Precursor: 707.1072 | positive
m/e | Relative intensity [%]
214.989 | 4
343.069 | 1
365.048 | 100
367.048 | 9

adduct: [2M+Na]+
formula: C16H11FN4O2S
instrument: Bruker timsTOF Pro 2
collision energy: 40 eV
ccs: 238.0
